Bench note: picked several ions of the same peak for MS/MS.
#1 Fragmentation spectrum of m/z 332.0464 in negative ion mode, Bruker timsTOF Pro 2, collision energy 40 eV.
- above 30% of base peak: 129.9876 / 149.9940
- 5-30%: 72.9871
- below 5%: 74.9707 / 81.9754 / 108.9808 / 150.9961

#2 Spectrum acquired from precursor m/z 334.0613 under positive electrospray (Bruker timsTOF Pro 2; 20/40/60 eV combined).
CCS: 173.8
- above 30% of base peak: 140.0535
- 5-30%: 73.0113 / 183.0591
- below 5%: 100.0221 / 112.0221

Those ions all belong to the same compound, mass 333.0537 from 332.0464 as [M-H]-; 333.0540 from 334.0613 as [M+H]+.
{"formula": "C11H13F2N5OS2", "fragments": "from the [M-H]- precursor, 149.9940 C3H2F2N3S-; 129.9876 C3HFN3S-; 81.9754 C3NS-", "smiles": "Cc1cnc(C(C)(C)NC(=O)Nc2nnc(C(F)F)s2)s1"}
